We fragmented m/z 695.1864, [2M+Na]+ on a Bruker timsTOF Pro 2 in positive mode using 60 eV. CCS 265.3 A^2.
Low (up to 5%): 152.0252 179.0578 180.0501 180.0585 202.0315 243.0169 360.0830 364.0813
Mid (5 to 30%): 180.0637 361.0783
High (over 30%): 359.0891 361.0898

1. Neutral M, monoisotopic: 336.0989
2. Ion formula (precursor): C30H34Cl2N8NaO6+
3. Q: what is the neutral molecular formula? C15H17ClN4O3
4. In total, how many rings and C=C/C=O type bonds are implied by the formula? 9
5. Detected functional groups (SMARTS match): ester; amide; methoxy; benzene ring; aryl chloride
6. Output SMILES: COC(=O)C(C)(C)NC(=O)c1nnn(-c2cccc(Cl)c2)c1C
